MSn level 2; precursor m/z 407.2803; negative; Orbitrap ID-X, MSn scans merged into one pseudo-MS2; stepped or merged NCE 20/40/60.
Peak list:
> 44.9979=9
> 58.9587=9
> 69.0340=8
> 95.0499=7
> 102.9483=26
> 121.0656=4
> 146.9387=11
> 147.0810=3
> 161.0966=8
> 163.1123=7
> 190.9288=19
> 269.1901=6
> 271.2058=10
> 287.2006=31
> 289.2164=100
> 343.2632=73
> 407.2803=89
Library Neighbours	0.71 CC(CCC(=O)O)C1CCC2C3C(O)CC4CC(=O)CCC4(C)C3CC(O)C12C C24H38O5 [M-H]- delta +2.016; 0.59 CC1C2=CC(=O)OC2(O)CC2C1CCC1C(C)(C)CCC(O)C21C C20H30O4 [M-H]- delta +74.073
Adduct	[M-H]-
Formula	C24H40O5
Fragments	343.2632 C23H35O2-; 289.2164 C19H29O2-; 287.2006 C19H27O2-; 271.2058 C19H27O-; 163.1123 C11H15O-; 161.0966 C11H13O-; 69.0340 C4H5O-; 44.9979 CHO2-
Class	Steroids and steroid derivatives / Bile acids, alcohols and derivatives
Np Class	Terpenoids / Steroids / Cholane steroids
Name	cholic acid
Smiles	CC(CCC(=O)O)C1CCC2C3C(O)CC4CC(O)CCC4(C)C3CC(O)C12C
Reported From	Homo sapiens, Caenorhabditis elegans
